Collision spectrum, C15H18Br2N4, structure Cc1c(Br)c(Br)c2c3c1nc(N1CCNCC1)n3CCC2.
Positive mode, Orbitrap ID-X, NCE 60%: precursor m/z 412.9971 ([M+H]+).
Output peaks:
* 44.0493 -> 7
* 70.0648 -> 100
* 184.0867 -> 6
* 212.1181 -> 6
* 250.0094 -> 8
* 261.9977 -> 6
* 265.0208 -> 7
* 276.0133 -> 5
* 278.0291 -> 10
* 290.0296 -> 8
* 315.9082 -> 10
* 341.9238 -> 30
* 343.9396 -> 14
* 355.9403 -> 8
* 369.9555 -> 16
* 384.9663 -> 10
